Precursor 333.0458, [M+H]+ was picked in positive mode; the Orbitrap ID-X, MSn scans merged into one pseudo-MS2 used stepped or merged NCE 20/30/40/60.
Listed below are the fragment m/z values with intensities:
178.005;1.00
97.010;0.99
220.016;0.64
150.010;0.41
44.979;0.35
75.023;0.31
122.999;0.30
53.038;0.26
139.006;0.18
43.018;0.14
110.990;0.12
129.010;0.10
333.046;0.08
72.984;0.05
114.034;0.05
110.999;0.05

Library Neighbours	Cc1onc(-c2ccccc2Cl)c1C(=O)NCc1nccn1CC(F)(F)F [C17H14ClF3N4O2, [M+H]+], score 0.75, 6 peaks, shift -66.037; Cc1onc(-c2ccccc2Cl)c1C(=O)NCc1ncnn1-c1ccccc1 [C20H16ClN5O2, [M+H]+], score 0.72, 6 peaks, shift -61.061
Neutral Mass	332.0386
Formula	C16H13ClN2O2S
Fragments	220.016 C11H7ClNO2+; 178.005 C9H5ClNO+; 150.010 C8H5ClN+; 110.999 C6H4Cl+; 97.010 C5H5S+; 75.023 C6H3+; 43.018 C2H3O+
Smiles	Cc1onc(-c2ccccc2Cl)c1C(=O)NCc1ccsc1
